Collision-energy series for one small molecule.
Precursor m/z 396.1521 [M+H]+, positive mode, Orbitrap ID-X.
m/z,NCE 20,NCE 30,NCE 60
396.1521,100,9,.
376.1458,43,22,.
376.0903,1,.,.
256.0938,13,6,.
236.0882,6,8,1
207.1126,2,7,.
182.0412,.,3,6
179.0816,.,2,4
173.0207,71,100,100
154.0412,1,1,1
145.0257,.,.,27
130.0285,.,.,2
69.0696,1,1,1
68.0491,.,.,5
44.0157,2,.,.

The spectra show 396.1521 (C19H21F3N3O3+) as the strongest signal at low energy, with 173.0207 (C8H4F3O+) taking its place at high energy.
Which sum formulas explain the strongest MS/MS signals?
376.1458 C19H20F2N3O3+; 256.0938 C13H13F3NO+; 173.0207 C8H4F3O+; 145.0257 C7H4F3+
Assigned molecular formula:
C19H20F3N3O3
Give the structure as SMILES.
C1(N2CC(=O)N(C3CC3)C2=O)CCN(C(=O)c2ccccc2C(F)(F)F)CC1
